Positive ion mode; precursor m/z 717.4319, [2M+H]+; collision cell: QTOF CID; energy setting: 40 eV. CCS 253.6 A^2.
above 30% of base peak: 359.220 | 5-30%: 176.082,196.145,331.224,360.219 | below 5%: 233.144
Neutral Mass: 358.2117
Formula: C18H26N6O2
Fragments: 359.220 C18H27N6O2+; 331.224 C17H27N6O+; 196.145 C10H18N3O+; 176.082 C9H10N3O+
Groups: tertiary amine, urea, piperidine, pyrazole
Smiles: Cc1c(-c2cc(CN3CCC4C(C3)NC(=O)N4C(C)C)on2)cnn1C
